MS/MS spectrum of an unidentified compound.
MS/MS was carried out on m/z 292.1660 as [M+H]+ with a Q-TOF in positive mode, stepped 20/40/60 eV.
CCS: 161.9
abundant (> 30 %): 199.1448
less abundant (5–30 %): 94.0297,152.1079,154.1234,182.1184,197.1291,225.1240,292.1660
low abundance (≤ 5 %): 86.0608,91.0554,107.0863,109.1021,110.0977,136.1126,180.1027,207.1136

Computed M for [M+H]+: 292.1660 - 1.0073 = 291.1587
Searched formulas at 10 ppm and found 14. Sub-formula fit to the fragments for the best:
C15H21N3O3 +1.5 ppm, 100%
C12H22FN3O4 -2.4 ppm, 90%
C10H22ClN7O +4.4 ppm, 95%
C9H22N7O2P +5.0 ppm, 100%
Tied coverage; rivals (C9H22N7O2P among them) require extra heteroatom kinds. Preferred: C15H21N3O3, +1.5 ppm, RDBE 7.
Fragment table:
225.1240 C11H17N2O3+, loss of C4H5N
199.1448 C10H19N2O2+, loss of C5H3NO
197.1291 C10H17N2O2+, loss of C5H5NO
182.1184 C10H16NO2+, loss of C5H6N2O
154.1234 C9H16NO+, loss of C6H6N2O2
152.1079 C9H14NO+, loss of C6H8N2O2
94.0297 C5H4NO+, loss of C10H18N2O2
Parts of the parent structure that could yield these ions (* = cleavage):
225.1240 *C(=O)N1CCC(C2CCC(C(N)=O)O2)CC1
199.1448 *N1CCC(C2CCC(C(N)=O)O2)CC1
197.1291 *N1CCC(C2CCC(C(N)=O)O2)CC1
154.1234 *C1CCC(C2CCN(*)CC2)O1
Conclusion: (2R,5S)-5-[1-(1H-pyrrole-2-carbonyl)piperidin-4-yl]oxolane-2-carboxamide, C15H21N3O3, NC(=O)C1CCC(C2CCN(C(=O)c3ccc[nH]3)CC2)O1.
